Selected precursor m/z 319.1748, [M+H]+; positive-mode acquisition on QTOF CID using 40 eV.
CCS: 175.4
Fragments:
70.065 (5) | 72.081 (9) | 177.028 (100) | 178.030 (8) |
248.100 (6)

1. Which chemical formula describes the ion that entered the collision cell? C14H22F3N4O+
2. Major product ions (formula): 248.100 C10H13F3N3O+, 177.028 C6H4F3N2O+, 72.081 C4H10N+
3. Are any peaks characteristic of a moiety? 70.065 = pyrrolinium (proline/pyrrolidine immonium)
4. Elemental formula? C14H21F3N4O
5. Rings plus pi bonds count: 5
6. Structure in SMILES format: Cn1nc(C(F)(F)F)cc1C(=O)NCC(C)(C)N1CCCC1
